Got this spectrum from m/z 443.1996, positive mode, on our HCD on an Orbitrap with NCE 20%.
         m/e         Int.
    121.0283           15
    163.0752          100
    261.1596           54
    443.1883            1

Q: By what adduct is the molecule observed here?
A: [M+H]+
Q: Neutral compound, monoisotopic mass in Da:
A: 442.1929
Q: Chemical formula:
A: C22H24F2N6O2
Q: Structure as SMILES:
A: n1(-c2ccc(F)c(F)c2)nnnc1CN1CCN(C(=O)c2ccc(OC(C)C)cc2)CC1
